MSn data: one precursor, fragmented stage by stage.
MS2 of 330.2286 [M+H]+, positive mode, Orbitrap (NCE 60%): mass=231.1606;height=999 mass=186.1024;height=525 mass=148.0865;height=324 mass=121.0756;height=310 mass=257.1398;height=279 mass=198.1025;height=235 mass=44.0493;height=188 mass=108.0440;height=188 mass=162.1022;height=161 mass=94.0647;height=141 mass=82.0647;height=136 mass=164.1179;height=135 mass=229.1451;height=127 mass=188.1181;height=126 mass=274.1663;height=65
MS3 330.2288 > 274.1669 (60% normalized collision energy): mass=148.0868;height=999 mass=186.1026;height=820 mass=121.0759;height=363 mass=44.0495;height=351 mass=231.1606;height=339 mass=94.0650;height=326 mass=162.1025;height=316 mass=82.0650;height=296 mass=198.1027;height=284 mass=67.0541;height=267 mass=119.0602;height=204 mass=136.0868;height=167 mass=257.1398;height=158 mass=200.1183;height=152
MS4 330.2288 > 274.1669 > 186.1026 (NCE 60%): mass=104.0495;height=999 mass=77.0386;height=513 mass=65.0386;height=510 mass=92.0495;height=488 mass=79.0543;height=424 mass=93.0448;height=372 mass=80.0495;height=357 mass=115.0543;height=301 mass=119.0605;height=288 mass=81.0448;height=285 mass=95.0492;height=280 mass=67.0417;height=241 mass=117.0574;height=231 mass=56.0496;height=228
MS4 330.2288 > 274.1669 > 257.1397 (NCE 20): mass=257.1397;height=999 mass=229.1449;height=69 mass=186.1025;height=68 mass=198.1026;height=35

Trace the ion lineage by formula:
C18H28N5O+ -(C4H8)-> C14H20N5O+ -(C3H8N2O)-> C11H12N3+
C18H28N5O+ -(C4H8)-> C14H20N5O+ -(H3N)-> C14H17N4O+
What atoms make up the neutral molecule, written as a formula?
C18H27N5O
Compound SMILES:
CC(C)(C)NC(=O)N1CC2CN(c3ccc(C4CC4)nn3)CC2C1
